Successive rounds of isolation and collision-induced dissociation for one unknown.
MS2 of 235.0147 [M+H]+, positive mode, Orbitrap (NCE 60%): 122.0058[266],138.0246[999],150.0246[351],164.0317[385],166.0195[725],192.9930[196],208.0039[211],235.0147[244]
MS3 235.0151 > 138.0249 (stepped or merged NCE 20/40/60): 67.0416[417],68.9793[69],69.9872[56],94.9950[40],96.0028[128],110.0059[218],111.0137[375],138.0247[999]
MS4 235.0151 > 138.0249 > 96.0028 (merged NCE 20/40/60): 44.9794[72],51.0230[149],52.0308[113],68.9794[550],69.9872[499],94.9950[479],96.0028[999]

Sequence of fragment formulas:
C8H6F3N2OS+ -(C2F3O)-> C6H6N2S+ -(CH2N2)-> C5H4S+
Formula: C8H5F3N2OS
Class: Organoheterocyclic compounds / Benzothiazoles
Smiles: Nc1nc2ccc(OC(F)(F)F)cc2s1
Name: riluzole
